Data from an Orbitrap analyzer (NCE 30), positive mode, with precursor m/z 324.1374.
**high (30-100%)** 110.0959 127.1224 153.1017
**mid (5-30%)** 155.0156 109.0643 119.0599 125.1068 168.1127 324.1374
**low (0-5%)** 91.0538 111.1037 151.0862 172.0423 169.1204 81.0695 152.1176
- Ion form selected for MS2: [M+H]+
- So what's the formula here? C15H21N3O3S
- Deduced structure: Cc1ccc(S(=O)(=O)NC(=O)NN2CC3CCCC3C2)cc1
- Compound: gliclazide
